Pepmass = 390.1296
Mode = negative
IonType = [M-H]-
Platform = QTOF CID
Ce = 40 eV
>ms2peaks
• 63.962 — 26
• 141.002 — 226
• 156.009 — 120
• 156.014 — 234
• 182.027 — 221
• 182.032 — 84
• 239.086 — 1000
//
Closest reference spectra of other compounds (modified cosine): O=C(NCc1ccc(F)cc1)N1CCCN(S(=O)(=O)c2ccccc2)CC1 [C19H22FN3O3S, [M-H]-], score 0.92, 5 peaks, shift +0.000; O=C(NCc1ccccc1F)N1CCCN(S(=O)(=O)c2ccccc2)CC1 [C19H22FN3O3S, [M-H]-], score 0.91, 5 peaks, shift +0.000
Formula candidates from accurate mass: C17H16F3N7O (+0.1 ppm), C19H22FN3O3S (+0.7 ppm), C13H25Cl2F2N5O2 (+3.9 ppm); 125 CHNOPSFCl formulas within 10 ppm
Which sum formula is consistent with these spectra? C19H22FN3O3S
Write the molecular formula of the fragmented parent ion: C19H21FN3O3S-
Q: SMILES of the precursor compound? O=C(NCc1cccc(F)c1)N1CCCN(S(=O)(=O)c2ccccc2)CC1
